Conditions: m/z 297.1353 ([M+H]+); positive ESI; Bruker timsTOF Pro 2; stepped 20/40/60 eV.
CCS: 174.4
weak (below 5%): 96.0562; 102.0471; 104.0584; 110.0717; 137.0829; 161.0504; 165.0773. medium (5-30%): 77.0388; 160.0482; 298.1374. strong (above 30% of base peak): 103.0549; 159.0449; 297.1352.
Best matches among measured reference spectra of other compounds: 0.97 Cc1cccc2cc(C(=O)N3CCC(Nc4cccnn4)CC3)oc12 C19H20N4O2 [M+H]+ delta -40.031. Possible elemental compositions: C11H19F3N4S (-0.8 ppm), C16H16N4O2 (+2.4 ppm), C12H24O6S (-4.5 ppm), C11H17ClN8 (+5.2 ppm), C8H21ClN8S (-6.1 ppm); 29 CHNOPSFCl formulas within 10 ppm. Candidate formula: C16H16N4O2. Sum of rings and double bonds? 11. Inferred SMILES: Cc1cccc2cc(C(=O)N3CCn4c(C)nnc4C3)oc12.
